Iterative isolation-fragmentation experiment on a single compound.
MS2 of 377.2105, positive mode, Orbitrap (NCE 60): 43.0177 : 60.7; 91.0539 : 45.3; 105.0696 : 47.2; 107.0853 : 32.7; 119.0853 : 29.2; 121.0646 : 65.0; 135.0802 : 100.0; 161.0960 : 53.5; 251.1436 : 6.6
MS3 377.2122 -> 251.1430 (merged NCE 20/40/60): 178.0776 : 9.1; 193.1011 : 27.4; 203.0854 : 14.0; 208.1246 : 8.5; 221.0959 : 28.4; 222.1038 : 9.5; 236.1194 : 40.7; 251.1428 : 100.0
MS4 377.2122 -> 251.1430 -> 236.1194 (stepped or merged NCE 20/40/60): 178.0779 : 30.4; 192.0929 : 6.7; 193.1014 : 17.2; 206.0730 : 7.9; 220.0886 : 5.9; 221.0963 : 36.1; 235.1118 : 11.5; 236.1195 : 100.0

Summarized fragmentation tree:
C22H30FO4+ -(C4H11FO3)-> C18H19O+ -(CH3)-> C17H16O+
Note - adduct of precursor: [M+H]+. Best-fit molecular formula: C22H29FO4. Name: fluorometholone. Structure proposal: CC(=O)C1(O)CCC2C3CC(C)C4=CC(=O)C=CC4(C)C3(F)C(O)CC21C.
